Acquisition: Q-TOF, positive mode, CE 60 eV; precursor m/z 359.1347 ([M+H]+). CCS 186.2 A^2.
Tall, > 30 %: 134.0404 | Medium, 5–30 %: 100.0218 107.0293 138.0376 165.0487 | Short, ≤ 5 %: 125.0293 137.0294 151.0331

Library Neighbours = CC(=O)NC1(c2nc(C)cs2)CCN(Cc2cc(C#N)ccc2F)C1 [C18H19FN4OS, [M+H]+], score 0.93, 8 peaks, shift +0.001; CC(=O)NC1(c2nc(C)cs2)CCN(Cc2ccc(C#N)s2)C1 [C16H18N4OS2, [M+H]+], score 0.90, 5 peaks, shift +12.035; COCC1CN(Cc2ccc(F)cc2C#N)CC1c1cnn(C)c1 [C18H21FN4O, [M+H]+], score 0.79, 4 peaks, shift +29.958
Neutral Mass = 358.1264
Formula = C18H19FN4OS
Smiles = CC(=O)NC1(c2nc(C)cs2)CCN(Cc2ccc(C#N)cc2F)C1
